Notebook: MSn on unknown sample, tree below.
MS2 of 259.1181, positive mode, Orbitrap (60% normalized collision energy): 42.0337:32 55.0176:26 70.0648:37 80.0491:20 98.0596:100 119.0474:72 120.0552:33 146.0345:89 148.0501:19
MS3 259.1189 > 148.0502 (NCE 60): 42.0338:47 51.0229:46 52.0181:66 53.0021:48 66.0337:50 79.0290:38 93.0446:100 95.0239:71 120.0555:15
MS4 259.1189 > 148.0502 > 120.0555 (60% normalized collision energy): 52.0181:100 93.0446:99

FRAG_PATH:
C13H15N4O2+ -(C6H9NO)-> C7H6N3O+ -(CO)-> C6H6N3+
- What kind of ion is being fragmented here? [M+H]+
- Assigned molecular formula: C13H14N4O2
- 2D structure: O=C(c1cnn2ccncc12)N1CCOCC12CC2
